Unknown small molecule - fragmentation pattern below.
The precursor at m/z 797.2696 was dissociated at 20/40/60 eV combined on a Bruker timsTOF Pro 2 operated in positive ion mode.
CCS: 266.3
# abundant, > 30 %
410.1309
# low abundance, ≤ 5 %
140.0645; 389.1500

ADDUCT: [2M+Na]+
FORMULA: C20H19F2N3O3
SMILES: CCN(CCN1C(=O)c2ccccc2C1=O)CC(=O)Nc1c(F)cccc1F
NAME: N-(2,6-difluorophenyl)-2-{[2-(1,3-dioxo-2,3-dihydro-1H-isoindol-2-yl)ethyl](ethyl)amino}acetamide
